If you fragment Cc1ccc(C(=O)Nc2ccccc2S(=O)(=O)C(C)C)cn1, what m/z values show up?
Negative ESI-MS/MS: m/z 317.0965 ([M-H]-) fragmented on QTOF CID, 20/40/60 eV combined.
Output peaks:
92.0504[158](C6H6N-) 209.0719[107](C13H9N2O-) 211.0882[784](C13H11N2O-) 275.0502[127](C13H11N2O3S-) 317.0967[999](C16H17N2O3S-)
Ion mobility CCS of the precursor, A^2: 172.4
